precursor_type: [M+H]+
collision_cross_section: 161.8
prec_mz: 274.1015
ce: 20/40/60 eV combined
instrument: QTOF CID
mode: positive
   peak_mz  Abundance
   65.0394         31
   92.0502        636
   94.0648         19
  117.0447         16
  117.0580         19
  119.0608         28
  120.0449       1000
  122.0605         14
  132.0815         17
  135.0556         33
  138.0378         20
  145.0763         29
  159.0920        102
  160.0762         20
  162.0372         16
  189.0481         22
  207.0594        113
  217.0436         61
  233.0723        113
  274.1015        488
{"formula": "C14H15N3OS", "smiles": "Cc1ccc(C(=O)N(c2nc(C)cs2)C2CC2)cn1", "name": "N-cyclopropyl-6-methyl-N-(4-methyl-1,3-thiazol-2-yl)pyridine-3-carboxamide"}
